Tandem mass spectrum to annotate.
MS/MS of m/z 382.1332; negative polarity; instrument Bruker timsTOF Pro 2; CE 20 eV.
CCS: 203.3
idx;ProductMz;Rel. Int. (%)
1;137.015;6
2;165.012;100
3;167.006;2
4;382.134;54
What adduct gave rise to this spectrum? [M-H]-. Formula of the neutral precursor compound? C21H22ClN3O2. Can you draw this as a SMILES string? Cc1c(C(=O)NCC2CCN(c3ccncc3)CC2)oc2ccc(Cl)cc12.
